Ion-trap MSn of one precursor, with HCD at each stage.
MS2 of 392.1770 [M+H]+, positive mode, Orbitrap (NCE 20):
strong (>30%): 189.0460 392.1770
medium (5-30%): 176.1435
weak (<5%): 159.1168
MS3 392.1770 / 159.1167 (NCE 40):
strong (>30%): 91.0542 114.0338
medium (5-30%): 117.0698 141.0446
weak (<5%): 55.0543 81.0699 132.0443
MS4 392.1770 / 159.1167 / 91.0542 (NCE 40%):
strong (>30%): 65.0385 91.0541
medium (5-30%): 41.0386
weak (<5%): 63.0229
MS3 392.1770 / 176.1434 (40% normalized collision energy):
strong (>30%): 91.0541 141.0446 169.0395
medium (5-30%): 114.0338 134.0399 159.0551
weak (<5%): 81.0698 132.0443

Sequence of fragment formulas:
C23H23FN3O2+, minus C11H8FN3O2 gives C12H15+, minus C5H8 gives C7H7+
C23H23FN3O2+, minus C11H5FN2O2 gives C12H18N+
Formula	C23H22FN3O2
Smiles	O=C(NCC1(c2ccccc2)CCCC1)C(=O)Nc1cnc2c(F)cccc2c1
